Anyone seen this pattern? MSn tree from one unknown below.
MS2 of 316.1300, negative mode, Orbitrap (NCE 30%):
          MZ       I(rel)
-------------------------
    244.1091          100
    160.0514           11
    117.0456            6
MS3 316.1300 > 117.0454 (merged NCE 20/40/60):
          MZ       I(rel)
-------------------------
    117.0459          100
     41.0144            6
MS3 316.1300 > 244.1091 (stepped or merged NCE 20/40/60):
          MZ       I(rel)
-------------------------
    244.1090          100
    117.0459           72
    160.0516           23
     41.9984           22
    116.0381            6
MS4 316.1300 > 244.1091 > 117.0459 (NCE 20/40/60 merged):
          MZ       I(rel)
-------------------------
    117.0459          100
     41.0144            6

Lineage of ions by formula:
C16H18N3O4- -(C9H13NO4)-> C7H5N2-
C16H18N3O4- -(C3H4O2)-> C13H14N3O2- -(C6H9NO2)-> C7H5N2-
- Identify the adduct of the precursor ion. [M-H]-
- Molecular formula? C16H19N3O4
- Best-matching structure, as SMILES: O=C(O)CCN(CC1CCCO1)C(=O)c1ccc2[nH]ncc2c1
